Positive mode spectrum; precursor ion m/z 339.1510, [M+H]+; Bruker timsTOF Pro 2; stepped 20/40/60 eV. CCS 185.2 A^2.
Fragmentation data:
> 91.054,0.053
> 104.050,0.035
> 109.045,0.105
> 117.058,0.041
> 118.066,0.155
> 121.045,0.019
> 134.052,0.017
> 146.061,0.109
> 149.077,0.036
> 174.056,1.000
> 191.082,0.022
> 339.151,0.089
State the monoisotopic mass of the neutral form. 338.1431
Interpret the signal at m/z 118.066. C8H8N+
Give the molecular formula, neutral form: C20H19FN2O2
Which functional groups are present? amide; lactam; benzene ring; aryl fluoride
Enter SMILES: O=C1CCc2cc(C(=O)NCC3(c4cccc(F)c4)CC3)ccc2N1
